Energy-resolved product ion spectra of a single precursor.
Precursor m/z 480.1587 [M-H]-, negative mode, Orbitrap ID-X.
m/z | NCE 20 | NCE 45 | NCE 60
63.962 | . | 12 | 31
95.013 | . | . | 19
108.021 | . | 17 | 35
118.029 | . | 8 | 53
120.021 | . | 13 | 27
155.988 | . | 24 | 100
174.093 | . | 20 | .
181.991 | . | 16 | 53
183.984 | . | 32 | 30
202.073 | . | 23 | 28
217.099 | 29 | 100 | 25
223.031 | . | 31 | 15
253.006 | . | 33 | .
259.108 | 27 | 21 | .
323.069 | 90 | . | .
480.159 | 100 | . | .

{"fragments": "323.069 C14H15N2O5S-; 259.108 C14H15N2O3-; 217.099 C12H13N2O2-; 181.991 C7H4NO3S-; 174.093 C11H12NO-; 63.962 O2S-", "formula": "C25H27N3O5S", "smiles": "CCc1noc(NC(C)=O)c1-c1ccc(OC)c(S(=O)(=O)N2CC=C(c3ccccc3)CC2)c1", "name": "N-(3-ETHYL-4-{4-METHOXY-3-[(4-PHENYL-1,2,3,6-TETRAHYDROPYRIDIN-1-YL)SULFONYL]PHENYL}-1,2-OXAZOL-5-YL)ACETAMIDE"}
